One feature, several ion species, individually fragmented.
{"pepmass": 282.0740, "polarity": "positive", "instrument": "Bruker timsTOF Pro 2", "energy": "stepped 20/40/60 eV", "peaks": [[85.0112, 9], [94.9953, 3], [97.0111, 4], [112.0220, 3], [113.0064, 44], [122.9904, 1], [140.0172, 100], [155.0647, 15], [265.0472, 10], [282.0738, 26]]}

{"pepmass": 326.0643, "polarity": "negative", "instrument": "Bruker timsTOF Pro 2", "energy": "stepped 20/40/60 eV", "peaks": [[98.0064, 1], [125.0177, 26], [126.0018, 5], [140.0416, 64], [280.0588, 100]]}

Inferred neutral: 281.0667 from 282.0740 as [M+H]+, 281.0661 from 326.0643 as [M+HCOO]-
Question: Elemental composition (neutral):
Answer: C12H15N3OS2
Question: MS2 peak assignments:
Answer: from the [M+HCOO]- precursor, 280.0588 C12H14N3OS2-, 140.0416 C6H8N2S-, 126.0018 C5H4NOS-, 125.0177 C5H5N2S-
Question: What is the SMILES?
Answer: CC(C)c1cnc(NCc2cc(C(N)=O)cs2)s1
